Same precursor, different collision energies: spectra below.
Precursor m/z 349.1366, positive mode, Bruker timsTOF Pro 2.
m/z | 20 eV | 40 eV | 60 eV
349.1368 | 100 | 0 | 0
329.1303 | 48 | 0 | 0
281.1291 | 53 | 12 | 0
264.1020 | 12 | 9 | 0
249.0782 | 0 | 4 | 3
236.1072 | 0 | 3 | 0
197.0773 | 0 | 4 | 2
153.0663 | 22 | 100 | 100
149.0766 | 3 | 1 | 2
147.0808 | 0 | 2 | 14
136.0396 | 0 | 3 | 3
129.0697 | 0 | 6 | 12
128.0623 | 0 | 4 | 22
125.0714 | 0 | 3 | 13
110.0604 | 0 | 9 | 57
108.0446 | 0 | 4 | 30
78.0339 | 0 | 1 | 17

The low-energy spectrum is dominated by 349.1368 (C18H19F2N2O3+), the high-energy spectrum by 153.0663 (C7H9N2O2+).
Adduct: [M+H]+
Fragments: 329.1303 C18H18FN2O3+; 264.1020 C17H14NO2+; 153.0663 C7H9N2O2+; 147.0808 C10H11O+; 129.0697 C10H9+; 128.0623 C10H8+; 125.0714 C6H9N2O+; 110.0604 C6H8NO+
Formula: C18H18F2N2O3
Smiles: Cn1ccc(C(=O)NC2CCCc3cc(OC(F)F)ccc32)cc1=O
